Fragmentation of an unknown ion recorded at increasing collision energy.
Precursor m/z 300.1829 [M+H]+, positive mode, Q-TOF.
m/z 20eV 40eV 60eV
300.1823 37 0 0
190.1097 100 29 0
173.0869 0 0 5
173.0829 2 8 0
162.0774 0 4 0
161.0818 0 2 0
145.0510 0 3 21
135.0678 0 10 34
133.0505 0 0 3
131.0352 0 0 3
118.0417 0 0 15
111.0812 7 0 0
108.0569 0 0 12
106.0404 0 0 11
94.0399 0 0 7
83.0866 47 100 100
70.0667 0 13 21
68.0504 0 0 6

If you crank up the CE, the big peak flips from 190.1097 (C9H12N5+) to 83.0866 (C6H11+).
{"formula": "C16H21N5O", "smiles": "c1cnc(C#N)c(NC2CCN(C(=O)C3CCCCC3)C2)n1", "name": "3-[(1-cyclohexanecarbonylpyrrolidin-3-yl)amino]pyrazine-2-carbonitrile"}
